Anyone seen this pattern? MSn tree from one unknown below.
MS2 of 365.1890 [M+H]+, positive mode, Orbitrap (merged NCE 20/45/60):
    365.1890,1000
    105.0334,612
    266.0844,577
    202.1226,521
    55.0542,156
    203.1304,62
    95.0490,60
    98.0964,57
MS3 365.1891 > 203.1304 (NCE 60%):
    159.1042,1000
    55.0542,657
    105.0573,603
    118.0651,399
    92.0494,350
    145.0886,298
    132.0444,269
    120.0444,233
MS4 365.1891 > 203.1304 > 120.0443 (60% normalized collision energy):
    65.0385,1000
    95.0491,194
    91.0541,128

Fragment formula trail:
C19H29N2O3S+ -(C6H12NO2S)-> C13H17NO+ -(C6H11)-> C7H6NO+
FORMULA: C19H28N2O3S
CLASS: Benzene and substituted derivatives / Benzoyl derivatives
SMILES: CC1CCCCN1C(=O)c1ccc(S(=O)(=O)N2CCCCC2C)cc1
